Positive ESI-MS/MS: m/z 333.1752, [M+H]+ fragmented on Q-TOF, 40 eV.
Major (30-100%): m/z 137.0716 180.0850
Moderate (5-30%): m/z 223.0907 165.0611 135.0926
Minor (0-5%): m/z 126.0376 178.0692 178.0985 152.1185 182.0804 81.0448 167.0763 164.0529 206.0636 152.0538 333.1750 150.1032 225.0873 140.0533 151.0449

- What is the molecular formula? C17H24N4OS
- Give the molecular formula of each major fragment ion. 223.0907 C11H15N2OS+, 180.0850 C10H14NS+, 137.0716 C7H9N2O+
- Which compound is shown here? 3-(4,5-dimethyl-1,3-thiazol-2-yl)-1-(3-ethyl-1-methyl-1H-pyrazole-5-carbonyl)piperidine
- What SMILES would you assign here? CCc1cc(C(=O)N2CCCC(c3nc(C)c(C)s3)C2)n(C)n1
